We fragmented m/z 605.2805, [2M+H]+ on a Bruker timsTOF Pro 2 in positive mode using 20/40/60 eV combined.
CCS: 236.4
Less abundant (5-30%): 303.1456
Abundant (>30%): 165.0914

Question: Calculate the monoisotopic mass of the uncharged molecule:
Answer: 302.1379
Question: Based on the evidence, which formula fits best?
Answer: C15H18N4O3
Question: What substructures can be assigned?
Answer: methoxy; urea; benzene ring
Question: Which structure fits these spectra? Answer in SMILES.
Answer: COc1ccc(C(C)NC(=O)Nc2cccnn2)c(OC)c1
Question: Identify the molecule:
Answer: 3-[(1R)-1-(2,4-dimethoxyphenyl)ethyl]-1-(pyridazin-3-yl)urea
